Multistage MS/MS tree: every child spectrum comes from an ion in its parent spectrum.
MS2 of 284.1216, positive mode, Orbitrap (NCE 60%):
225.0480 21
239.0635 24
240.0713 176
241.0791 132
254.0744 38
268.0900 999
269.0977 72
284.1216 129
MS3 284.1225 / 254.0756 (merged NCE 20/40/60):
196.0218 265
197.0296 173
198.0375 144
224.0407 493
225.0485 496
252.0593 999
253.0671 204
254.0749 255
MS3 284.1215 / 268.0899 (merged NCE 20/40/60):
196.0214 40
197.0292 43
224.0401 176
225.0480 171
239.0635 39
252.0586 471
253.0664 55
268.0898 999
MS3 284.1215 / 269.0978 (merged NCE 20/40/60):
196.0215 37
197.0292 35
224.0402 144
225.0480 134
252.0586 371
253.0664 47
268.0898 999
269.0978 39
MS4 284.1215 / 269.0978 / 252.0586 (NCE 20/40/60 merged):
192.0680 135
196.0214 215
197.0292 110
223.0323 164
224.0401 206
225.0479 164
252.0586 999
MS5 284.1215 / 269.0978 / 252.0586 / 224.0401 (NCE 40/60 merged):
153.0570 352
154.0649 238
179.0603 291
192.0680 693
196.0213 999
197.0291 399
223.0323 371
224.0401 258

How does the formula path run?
C16H18N3S+, minus C2H6 gives C14H12N3S+
C16H18N3S+, minus CH4 gives C15H14N3S+
C16H18N3S+, minus CH3 gives C15H15N3S+, minus CH5 gives C14H10N3S+, minus CH2N gives C13H8N2S+
What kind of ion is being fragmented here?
[M]+
What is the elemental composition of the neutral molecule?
C16H18N3S+
Resolved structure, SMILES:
CN(C)c1ccc2nc3ccc(=[N+](C)C)cc-3sc2c1
